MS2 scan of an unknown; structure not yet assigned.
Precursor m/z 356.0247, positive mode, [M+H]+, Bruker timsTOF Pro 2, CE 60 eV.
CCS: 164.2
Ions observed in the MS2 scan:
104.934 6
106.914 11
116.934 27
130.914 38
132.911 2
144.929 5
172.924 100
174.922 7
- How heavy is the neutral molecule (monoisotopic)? 355.0168
- Looking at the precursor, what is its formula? C13H15BrN3O4+
- Give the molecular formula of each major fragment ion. 172.924 C5H2BrO2+; 144.929 C4H2BrO+; 116.934 C3H2Br+
- Ion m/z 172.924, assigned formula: C5H2BrO2+
- What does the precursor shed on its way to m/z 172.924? C8H13N3O2
- Molecular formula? C13H14BrN3O4
- In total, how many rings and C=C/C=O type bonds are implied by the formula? 8
- Substructures: amide; morpholine; furan; aryl bromide
- Structural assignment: Cc1nnc(C2CN(C(=O)c3ccoc3Br)CC(C)O2)o1
